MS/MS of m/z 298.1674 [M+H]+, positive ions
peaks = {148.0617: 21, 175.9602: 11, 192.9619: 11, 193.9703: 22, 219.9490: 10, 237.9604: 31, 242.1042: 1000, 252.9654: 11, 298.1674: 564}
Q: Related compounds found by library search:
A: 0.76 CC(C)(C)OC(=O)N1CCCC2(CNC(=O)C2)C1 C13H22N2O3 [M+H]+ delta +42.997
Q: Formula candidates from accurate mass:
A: C13H20FN5O2 (+0.1 ppm), C16H19N5O (+3.9 ppm), C12H24FNO6 (+4.6 ppm); 9 CHNOPSFCl formulas within 5 ppm
Q: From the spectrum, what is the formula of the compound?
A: C16H19N5O
Q: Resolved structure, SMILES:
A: CC(C)(C)n1nc(Cc2ccccc2O)c2c(N)ncnc21
Q: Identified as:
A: 2OH-BNPP1
Q: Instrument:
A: Orbitrap ID-X
Q: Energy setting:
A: 20% (normalized)
